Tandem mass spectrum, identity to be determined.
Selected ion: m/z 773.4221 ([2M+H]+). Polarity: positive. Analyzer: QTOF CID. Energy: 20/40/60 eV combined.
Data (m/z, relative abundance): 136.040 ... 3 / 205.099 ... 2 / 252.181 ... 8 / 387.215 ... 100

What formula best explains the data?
C19H26N6O3
Putative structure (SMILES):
Cc1ccnc(O)c1C(=O)N1CCC(N(C)Cc2cc(=O)[nH]c(N(C)C)n2)C1
